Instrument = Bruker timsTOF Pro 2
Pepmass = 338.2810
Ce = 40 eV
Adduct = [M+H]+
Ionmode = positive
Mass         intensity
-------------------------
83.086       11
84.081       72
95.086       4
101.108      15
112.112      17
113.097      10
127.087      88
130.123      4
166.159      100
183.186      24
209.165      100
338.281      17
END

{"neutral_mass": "337.2729", "fragments": "209.165 C12H21N2O+; 183.186 C11H23N2+; 166.159 C11H20N+; 127.087 C6H11N2O+; 112.112 C7H14N+; 101.108 C5H13N2+; 84.081 C5H10N+; 83.086 C6H11+", "formula": "C19H35N3O2", "groups": "tertiary amine; urea; pyrrolidine", "smiles": "CC(NC(=O)NCC1CCCN1C1CCCCC1)C1CCOCC1"}
